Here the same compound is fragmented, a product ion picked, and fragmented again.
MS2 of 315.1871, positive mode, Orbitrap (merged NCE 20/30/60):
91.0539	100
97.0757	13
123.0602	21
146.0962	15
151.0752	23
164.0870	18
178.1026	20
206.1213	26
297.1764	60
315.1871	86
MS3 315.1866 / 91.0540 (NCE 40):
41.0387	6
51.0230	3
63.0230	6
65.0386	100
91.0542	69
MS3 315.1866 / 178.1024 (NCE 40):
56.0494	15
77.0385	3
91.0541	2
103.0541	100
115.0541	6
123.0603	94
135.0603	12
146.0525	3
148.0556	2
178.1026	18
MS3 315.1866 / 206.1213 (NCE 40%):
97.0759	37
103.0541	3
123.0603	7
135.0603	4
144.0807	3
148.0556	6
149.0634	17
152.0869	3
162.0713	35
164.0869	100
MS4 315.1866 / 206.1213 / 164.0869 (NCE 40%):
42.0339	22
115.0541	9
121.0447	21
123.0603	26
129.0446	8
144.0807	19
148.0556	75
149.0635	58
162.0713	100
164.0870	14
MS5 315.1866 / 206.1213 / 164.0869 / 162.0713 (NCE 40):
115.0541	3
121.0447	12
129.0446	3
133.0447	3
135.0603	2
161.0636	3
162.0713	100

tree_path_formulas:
C19H24FN2O+, minus C12H17FN2O gives C7H7+
C19H24FN2O+, minus C8H11NO gives C11H13FN+
C19H24FN2O+, minus C7H9O gives C12H15FN2+, minus C2H4N gives C10H11FN+, minus H2 gives C10H9FN+
By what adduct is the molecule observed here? [M+H]+
Composition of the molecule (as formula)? C19H23FN2O
Q: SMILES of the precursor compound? OC(CN1CCN(Cc2ccccc2)CC1)c1ccc(F)cc1
